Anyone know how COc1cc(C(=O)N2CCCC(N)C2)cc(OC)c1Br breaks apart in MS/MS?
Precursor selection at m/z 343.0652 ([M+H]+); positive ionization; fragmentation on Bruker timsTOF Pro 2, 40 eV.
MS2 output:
> 242.9657  100
> 214.9708  34
> 199.9472  17
> 186.9756  14
> 154.9498  12
> 108.0579  8
> 169.9366  3
CCS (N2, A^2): 178.4
